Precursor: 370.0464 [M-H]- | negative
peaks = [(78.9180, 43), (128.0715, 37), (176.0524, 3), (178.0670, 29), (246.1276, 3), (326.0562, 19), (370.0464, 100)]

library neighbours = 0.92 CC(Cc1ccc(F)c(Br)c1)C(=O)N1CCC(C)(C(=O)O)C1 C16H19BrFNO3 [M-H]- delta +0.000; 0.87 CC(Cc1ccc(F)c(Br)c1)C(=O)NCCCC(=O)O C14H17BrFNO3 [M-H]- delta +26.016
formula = C16H19BrFNO3
precursor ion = C16H18BrFNO3-
fragments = 326.0562 C15H18BrFNO-; 246.1276 C15H17FNO-; 178.0670 C10H9FNO-; 128.0715 C6H10NO2-; 78.9180 Br-
smiles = C1CCC(C(=O)O)CN1C(=O)C(C)Cc1ccc(F)c(Br)c1
instrument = Bruker timsTOF Pro 2
collision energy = stepped 20/40/60 eV
ccs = 192.7
